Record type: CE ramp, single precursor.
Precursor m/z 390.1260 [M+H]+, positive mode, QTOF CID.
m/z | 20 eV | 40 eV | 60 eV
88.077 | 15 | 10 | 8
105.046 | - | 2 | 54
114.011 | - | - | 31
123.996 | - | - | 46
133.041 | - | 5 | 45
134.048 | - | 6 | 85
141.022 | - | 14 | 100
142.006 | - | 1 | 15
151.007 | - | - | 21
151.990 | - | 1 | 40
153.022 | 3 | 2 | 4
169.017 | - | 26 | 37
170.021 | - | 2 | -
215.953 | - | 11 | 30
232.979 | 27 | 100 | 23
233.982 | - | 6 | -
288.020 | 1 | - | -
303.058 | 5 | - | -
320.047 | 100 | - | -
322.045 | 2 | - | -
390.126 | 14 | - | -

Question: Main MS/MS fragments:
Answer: 320.047 C11H15ClN3O4S+; 215.953 C7H3ClNO3S+; 169.017 C7H6ClN2O+; 151.990 C7H3ClNO+; 88.077 C4H10NO+
Question: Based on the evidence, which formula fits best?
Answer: C16H24ClN3O4S
Question: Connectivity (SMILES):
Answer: CCC(C)(C)NC(=O)c1ccc(NS(=O)(=O)N2CC(OC)C2)cc1Cl
